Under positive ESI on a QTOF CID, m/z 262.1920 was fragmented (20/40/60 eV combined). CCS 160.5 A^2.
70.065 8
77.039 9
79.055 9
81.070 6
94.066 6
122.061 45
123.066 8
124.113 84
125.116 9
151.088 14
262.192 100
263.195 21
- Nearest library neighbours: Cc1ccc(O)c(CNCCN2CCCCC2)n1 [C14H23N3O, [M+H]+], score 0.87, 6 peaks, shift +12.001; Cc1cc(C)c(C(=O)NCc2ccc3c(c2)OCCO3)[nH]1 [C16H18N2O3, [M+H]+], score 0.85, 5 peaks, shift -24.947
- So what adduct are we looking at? [M+H]+
- Molecule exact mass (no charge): 261.1841
- Candidate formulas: C12H24FN3O2 (-2.0 ppm), C15H23N3O (+2.3 ppm), C14H28ClNO (-4.7 ppm); 5 CHNOPSFCl formulas within 10 ppm
- Which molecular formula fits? C15H23N3O
- Count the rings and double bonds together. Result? 6
- Suggested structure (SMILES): COc1cccc(CNCC2CN3CCC2CC3)n1
